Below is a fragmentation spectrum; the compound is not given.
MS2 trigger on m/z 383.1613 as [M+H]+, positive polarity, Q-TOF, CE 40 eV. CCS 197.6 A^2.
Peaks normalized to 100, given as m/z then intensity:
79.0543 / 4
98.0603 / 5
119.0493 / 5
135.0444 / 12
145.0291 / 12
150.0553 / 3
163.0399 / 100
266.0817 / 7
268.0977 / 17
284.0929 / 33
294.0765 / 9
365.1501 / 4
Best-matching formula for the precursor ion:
C21H23N2O5+
Which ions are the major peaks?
284.0929 C16H14NO4+; 268.0977 C16H14NO3+; 163.0399 C9H7O3+
What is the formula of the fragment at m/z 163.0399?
C9H7O3+
Which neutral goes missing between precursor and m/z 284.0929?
C5H9NO
Can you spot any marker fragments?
135.0444 = methylenedioxybenzyl or methoxybenzoyl
Best-fit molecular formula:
C21H22N2O5
Enter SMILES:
COc1ccc(C(=O)N2CCCC2)cc1NC(=O)c1cccc(CC(=O)O)c1
